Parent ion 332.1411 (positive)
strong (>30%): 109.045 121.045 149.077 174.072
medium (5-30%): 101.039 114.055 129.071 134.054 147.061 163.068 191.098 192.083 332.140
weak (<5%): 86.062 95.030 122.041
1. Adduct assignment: [M+H]+
2. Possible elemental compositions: C17H18FN3O3 (+1.8 ppm), C9H23ClFN7OS (-5.8 ppm), C10H15F2N9O2 (+6.5 ppm), C12H21N5O4S (+7.2 ppm); 55 CHNOPSFCl formulas within 10 ppm
3. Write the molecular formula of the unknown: C17H18FN3O3
4. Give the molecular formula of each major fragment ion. 149.077 C10H10F+, 121.045 C8H6F+, 109.045 C7H6F+
5. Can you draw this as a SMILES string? NC(=O)C1CCC(c2nc(C3(c4ccc(F)cc4)CCC3)no2)O1
6. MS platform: Bruker timsTOF Pro 2
7. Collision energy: stepped 20/40/60 eV
8. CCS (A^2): 172.4
